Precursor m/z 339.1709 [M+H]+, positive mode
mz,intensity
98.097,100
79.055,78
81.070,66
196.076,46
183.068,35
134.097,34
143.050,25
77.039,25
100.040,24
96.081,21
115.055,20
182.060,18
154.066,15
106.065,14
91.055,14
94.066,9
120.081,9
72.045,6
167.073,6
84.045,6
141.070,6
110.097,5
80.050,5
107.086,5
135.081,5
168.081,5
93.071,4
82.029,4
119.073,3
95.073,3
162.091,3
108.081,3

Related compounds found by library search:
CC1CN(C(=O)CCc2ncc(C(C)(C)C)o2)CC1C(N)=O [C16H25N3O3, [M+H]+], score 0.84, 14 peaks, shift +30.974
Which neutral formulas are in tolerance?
C20H22N2O3 (+1.7 ppm), C13H19FN8O2 (+6.3 ppm), C16H18N8O (+9.7 ppm); 44 CHNOPSFCl formulas within 10 ppm
Neutral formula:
C20H22N2O3
Determine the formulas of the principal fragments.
196.076 C13H10NO+; 183.068 C12H9NO+; 98.097 C6H12N+
Structurally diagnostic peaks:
77.039 = phenyl
Double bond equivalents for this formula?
11
Inferred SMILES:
CC(C)(C)c1cnc(CCC(=O)Nc2cccc3ccc(O)cc23)o1
MS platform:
Bruker timsTOF Pro 2
Collision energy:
60 eV
Collision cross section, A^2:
190.2
